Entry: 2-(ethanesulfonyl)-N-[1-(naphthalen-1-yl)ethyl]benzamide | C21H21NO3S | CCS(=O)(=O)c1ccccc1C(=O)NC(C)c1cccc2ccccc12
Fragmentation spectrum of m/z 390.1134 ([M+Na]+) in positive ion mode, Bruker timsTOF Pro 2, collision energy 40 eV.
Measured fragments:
# STRONG (>30%)
155.0855	390.1143
# MEDIUM (5-30%)
190.9779	236.0335
# WEAK (<5%)
127.0549	202.0845	236.0418
